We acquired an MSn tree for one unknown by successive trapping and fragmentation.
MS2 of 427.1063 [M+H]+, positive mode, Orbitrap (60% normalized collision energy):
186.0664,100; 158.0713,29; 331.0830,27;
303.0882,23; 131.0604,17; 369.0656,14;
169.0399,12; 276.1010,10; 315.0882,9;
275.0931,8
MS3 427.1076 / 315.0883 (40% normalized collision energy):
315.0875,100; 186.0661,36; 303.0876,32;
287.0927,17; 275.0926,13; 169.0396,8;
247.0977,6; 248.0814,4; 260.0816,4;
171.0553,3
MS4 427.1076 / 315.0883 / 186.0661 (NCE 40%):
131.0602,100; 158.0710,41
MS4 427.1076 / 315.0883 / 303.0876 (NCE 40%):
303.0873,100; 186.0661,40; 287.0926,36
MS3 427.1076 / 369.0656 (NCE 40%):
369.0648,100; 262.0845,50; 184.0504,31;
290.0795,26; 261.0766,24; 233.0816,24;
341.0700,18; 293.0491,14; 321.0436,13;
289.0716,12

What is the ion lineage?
C20H19N4O5S+, minus C2H8O3S gives C18H11N4O2+, minus C gives C17H11N4O2+
C20H19N4O5S+, minus C3H6O gives C17H13N4O4S+
Give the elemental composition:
C20H18N4O5S
Structure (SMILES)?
COc1cccc(-c2nc3c(c(S(C)(=O)=O)nn3-c3ccccc3)c(=O)[nH]2)c1OC
